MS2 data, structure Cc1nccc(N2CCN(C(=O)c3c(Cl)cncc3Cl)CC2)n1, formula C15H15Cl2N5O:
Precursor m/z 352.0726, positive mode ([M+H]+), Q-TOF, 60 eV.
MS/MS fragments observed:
mass = { 69.0461, 94.0534, 95.0614, 108.0688, 109.0772, 109.9800, 118.9457, 122.0720, 136.0879, 145.9570, 173.9516, 243.0094 };
intensity = { 2, 3, 10, 2, 5, 13, 9, 3, 6, 45, 100, 7 };
Ion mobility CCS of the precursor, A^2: 182.5
